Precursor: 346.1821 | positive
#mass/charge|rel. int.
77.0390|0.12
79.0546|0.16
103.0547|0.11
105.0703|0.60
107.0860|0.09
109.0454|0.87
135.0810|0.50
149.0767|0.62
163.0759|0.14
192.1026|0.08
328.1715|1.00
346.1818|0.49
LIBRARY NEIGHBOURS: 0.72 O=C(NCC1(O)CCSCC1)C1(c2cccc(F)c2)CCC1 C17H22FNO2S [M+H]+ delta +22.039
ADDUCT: [M+H]+
CANDIDATE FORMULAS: C20H24FNO3 (+2.3 ppm), C12H29ClFN5OS (-5.0 ppm), C23H23NO2 (+5.6 ppm), C13H27N7S2 (-6.1 ppm), C10H28FN7OS2 (-9.4 ppm); 41 CHNOPSFCl formulas within 10 ppm
FORMULA: C20H24FNO3
FRAGMENTS: 328.1715 C20H23FNO2+; 149.0767 C10H10F+; 135.0810 C9H11O+; 109.0454 C7H6F+; 105.0703 C8H9+
GROUPS: amide, alcohol, benzene ring, aryl fluoride
SMILES: Cc1cc(C)cc(OCC(=O)NCC(CO)Cc2ccc(F)cc2)c1
INSTRUMENT: Bruker timsTOF Pro 2
COLLISION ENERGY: stepped 20/40/60 eV
CCS: 183.8
